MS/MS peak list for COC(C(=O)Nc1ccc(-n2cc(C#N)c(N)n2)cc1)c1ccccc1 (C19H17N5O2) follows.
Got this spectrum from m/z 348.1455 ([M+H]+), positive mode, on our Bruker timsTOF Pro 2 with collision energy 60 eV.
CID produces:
abundant (30-100%) at m/z 77.0385 91.0549 121.0653 152.0620 156.0569 180.0811 205.0771 220.0876.
